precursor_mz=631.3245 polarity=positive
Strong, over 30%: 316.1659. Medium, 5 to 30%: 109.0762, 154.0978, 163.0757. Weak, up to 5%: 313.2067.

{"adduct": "[2M+H]+", "neutral_mass": "315.1583", "formula": "C17H21N3O3", "precursor_ion": "C34H43N6O6+", "groups": "amide; benzene ring; pyrazole", "smiles": "Cc1n[nH]c(C)c1CC(=O)NC(C)(C)c1ccc2c(c1)OCO2", "name": "N-[2-(1,3-dioxaindan-5-yl)propan-2-yl]-2-(3,5-dimethyl-1H-pyrazol-4-yl)acetamide", "instrument": "Bruker timsTOF Pro 2", "collision_energy": "20/40/60 eV combined", "ccs": "245.4"}
